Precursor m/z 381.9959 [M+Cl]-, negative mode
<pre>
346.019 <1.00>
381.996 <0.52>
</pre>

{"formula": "C15H14BrN3O2", "precursor_ion": "C15H14BrClN3O2-", "neutral_losses": "ClH (hydrogen chloride) to 346.019", "smiles": "C(=O)(NCCNC(=O)c1ccncc1)c1ccccc1Br", "instrument": "Orbitrap ID-X", "collision_energy": "15% (normalized)"}
